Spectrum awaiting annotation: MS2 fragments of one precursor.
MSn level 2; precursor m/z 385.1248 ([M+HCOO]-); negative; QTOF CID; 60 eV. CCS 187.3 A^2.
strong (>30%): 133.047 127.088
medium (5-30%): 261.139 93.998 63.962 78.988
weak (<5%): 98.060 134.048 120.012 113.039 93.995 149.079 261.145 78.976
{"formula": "C16H21FN2O3S", "name": "N-(5-fluoro-2,3-dihydro-1H-inden-1-yl)-1-methanesulfonylpiperidine-3-carboxamide", "smiles": "CS(=O)(=O)N1CCCC(C(=O)NC2CCc3cc(F)ccc32)C1"}
